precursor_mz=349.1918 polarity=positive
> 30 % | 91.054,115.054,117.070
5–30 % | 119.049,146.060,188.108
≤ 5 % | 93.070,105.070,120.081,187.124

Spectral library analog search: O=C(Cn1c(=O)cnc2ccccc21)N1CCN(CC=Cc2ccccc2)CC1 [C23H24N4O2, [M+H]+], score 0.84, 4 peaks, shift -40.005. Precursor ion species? [M+H]+. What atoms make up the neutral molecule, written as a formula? C22H24N2O2. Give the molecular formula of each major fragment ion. 117.070 C9H9+, 115.054 C9H7+, 91.054 C7H7+. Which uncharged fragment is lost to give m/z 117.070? C13H16N2O2. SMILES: C1(C(=O)NCCCC(=O)N2Cc3ccccc3C2)(c2ccccc2)CC1. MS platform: Bruker timsTOF Pro 2. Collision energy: 60 eV. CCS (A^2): 191.9.
